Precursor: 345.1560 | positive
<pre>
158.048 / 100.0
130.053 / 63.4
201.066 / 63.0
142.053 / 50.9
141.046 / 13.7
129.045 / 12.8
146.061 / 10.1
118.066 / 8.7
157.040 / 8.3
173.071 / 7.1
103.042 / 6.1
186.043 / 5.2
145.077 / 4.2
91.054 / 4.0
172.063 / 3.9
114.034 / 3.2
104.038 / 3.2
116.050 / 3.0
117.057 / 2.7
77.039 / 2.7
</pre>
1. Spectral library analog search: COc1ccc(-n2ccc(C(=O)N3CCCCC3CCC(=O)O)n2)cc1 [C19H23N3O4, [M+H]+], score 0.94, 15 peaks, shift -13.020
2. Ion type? [M+H]+
3. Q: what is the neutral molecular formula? C17H20N4O4
4. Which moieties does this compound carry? amide, methoxy, benzene ring, pyrrolidine, pyrazole
5. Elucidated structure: COc1ccc(-n2ccc(C(=O)N3CC(OC)CC3C(N)=O)n2)cc1
6. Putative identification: (2S,4S)-4-methoxy-1-[1-(4-methoxyphenyl)-1H-pyrazole-3-carbonyl]pyrrolidine-2-carboxamide
7. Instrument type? Bruker timsTOF Pro 2
8. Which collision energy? 60 eV
9. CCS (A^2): 182.3
